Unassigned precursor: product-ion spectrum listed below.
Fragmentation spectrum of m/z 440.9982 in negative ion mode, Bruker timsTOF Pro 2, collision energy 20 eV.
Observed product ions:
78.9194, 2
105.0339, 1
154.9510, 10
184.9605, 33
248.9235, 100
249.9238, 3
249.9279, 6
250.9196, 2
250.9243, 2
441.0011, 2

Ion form [M-H]-; neutral M computed as 440.9982 + 1.0073 = 442.0055.
Allowing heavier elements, C14H15BrN6O4S fits at -0.9 ppm (RDBE 10).
Explained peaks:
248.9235 C7H6BrO3S-, loss of C7H8N6O
184.9605 C7H6BrO-, loss of C7H8N6O3S
154.9510 C6H4Br-, loss of C8H10N6O4S
Substructure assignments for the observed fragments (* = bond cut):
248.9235 *S(=O)(=O)c1cc(Br)ccc1OC
184.9605 *c1cc(Br)ccc1OC
154.9510 *c1ccc(Br)cc1*
Everything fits COc1ccc(Br)cc1S(=O)(=O)Nc1nnn(Cc2noc(C)n2)c1C, a C14H15BrN6O4S molecule.
